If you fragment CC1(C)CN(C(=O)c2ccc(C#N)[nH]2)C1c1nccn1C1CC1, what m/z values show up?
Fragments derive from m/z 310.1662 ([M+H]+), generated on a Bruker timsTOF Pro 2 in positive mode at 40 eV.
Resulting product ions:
82.0530 | 0.03 "C4H6N2+" / 82.0657 | 0.06 "C5H8N+" / 107.0609 | 0.07 "C6H7N2+" / 119.0244 | 0.07 "C6H3N2O+" / 121.0765 | 0.06 "C7H9N2+" / 122.0842 | 0.28 "C7H10N2+" / 133.0764 | 0.03 "C8H9N2+" / 135.0917 | 0.03 "C8H11N2+" / 147.0918 | 0.02 "C9H11N2+" / 163.1234 | 1.00 "C10H15N2+" / 175.1228 | 0.02 "C11H15N2+"
